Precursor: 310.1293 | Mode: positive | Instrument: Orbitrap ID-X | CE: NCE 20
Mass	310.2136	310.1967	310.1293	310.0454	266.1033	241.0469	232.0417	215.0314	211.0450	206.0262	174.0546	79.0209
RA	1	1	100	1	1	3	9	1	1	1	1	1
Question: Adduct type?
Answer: [M+H]+
Question: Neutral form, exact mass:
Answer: 309.1226
Question: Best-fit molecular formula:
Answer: C16H15N5O2
Question: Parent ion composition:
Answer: C16H16N5O2+
Question: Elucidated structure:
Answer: O=c1nc(-c2ccccc2)[nH]c2nc(N3CCOCC3)ncc12
